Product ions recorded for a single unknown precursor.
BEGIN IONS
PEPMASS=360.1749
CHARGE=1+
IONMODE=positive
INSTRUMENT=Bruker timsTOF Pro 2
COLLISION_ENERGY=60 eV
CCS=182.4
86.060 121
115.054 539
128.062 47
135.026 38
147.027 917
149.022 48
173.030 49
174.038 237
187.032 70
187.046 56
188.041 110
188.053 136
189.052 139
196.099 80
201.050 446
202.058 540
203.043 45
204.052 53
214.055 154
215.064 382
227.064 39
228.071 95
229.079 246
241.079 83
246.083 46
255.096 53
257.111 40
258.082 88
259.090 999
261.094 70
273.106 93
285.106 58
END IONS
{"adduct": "[M+H]+", "formula": "C19H25N3O2S", "groups": "amide; benzene ring; morpholine; thiazole", "smiles": "CC(=O)NC(C)CCc1ccc(-c2csc(N3CCOCC3)n2)cc1"}
